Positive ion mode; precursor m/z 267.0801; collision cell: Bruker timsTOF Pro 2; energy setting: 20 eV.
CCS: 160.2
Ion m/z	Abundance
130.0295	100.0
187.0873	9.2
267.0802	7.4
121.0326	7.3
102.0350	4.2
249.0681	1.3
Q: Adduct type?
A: [M+H]+
Q: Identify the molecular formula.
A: C12H14N2O3S
Q: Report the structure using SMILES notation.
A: CC(CS(C)(=O)=O)NC(=O)c1ccc(C#N)cc1
